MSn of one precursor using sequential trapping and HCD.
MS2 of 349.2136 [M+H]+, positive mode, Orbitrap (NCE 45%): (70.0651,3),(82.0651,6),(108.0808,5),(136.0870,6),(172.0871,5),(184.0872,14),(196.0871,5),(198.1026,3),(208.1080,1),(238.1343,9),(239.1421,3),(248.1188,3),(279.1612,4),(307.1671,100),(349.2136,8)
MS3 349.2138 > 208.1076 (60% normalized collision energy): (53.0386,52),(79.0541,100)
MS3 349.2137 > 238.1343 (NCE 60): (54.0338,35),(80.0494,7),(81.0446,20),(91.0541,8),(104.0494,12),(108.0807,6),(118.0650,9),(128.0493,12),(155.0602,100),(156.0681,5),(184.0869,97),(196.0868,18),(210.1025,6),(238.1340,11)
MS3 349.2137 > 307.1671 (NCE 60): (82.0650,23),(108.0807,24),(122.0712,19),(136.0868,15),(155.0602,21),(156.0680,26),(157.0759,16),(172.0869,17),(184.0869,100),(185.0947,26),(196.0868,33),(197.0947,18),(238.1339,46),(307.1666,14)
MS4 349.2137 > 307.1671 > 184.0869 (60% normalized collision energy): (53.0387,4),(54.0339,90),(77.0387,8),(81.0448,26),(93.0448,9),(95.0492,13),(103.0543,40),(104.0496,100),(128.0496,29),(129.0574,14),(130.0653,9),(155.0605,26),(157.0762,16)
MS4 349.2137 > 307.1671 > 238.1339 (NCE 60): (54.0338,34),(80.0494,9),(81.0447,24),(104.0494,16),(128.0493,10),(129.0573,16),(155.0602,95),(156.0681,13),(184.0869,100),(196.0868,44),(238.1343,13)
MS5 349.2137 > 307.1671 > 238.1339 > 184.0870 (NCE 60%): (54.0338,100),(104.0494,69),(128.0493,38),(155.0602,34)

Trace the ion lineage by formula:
C20H25N6+ -(C5H9N3)-> C15H16N3+
C20H25N6+ -(C3H6)-> C17H19N6+ -(C6H9N3)-> C11H10N3+
C20H25N6+ -(C3H6)-> C17H19N6+ -(C2H3N3)-> C15H16N3+ -(C4H6)-> C11H10N3+
FORMULA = C20H24N6
SMILES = CC(C)n1cnnc1C1CCN(c2ccnc(-c3ccccc3)n2)CC1
